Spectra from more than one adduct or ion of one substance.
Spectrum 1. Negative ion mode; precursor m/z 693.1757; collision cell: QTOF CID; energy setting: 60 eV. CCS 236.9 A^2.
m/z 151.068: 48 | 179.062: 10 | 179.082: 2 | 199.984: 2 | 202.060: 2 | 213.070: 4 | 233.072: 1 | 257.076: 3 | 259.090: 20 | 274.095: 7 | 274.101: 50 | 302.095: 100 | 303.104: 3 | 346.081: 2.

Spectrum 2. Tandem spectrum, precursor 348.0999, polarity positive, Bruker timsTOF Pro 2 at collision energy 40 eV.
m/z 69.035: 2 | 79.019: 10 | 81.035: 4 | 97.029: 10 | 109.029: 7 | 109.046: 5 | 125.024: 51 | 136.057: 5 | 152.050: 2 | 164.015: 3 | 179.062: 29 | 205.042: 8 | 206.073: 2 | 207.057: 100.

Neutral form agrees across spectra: 347.0915 from 693.1757 as [2M-H]-, 347.0926 from 348.0999 as [M+H]+.
Question: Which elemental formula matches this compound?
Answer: C16H14FN3O5
Question: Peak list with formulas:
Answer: from the [M+H]+ precursor, 207.057 C10H8FN2O2+; 205.042 C10H6FN2O2+; 179.062 C9H8FN2O+; 136.057 C8H7FN+; 109.046 C7H6F+
Question: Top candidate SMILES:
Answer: O=C(O)c1ccc(CNC(=O)c2cc(N3CCNC3=O)ccc2F)o1
